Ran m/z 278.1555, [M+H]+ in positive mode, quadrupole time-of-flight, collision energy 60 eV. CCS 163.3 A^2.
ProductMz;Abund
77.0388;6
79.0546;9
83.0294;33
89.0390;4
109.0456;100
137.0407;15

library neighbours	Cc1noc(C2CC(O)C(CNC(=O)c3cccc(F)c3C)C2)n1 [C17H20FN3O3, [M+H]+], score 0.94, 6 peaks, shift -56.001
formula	C16H20FNO2
smiles	Cc1cc(F)ccc1C(=O)NC1C2CCC(C2)C1CO
